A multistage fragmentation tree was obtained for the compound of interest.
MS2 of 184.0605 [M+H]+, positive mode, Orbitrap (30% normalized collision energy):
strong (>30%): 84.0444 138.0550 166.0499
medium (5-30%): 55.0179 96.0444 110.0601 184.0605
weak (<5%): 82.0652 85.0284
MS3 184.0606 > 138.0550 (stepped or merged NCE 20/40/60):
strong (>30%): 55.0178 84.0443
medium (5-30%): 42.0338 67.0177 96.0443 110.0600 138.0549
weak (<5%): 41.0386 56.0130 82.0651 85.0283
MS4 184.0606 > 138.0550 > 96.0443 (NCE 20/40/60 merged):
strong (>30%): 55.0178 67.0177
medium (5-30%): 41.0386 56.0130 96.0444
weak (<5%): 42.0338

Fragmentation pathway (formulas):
C8H10NO4+ -(CH2O2)-> C7H8NO2+ -(C2H2O)-> C5H6NO+
{"formula": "C8H9NO4", "smiles": "c1(O)cc(C)n(CC(=O)O)c(=O)c1"}
